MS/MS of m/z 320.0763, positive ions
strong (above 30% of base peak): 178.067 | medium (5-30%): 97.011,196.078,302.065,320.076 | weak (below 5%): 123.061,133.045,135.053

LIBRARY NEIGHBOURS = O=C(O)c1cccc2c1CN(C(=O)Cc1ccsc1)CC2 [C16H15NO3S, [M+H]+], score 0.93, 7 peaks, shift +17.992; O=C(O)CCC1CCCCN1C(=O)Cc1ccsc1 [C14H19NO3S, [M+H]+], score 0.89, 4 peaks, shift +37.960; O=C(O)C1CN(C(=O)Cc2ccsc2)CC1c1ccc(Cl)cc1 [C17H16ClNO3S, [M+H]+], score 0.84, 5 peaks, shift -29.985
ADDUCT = [M+H]+
FORMULA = C16H14FNO3S
FRAGMENTS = 302.065 C16H13FNO2S+; 196.078 C10H11FNO2+; 178.067 C10H9FNO+; 133.045 C9H6F+
SMILES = O=C(O)c1ccc(F)c2c1CN(C(=O)Cc1ccsc1)CC2
INSTRUMENT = Bruker timsTOF Pro 2
COLLISION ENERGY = 20/40/60 eV combined
CCS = 170.4
